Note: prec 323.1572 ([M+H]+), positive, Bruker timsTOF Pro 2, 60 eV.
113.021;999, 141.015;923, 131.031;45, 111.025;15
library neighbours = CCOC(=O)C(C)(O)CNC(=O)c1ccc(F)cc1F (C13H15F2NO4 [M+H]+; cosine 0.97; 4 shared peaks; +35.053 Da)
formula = C17H20F2N2O2
groups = amide, benzene ring, piperidine, aryl fluoride
smiles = O=C(NCC1CC1)C1CCCN(C(=O)c2cc(F)cc(F)c2)C1
name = N-(cyclopropylmethyl)-1-(3,5-difluorobenzoyl)piperidine-3-carboxamide
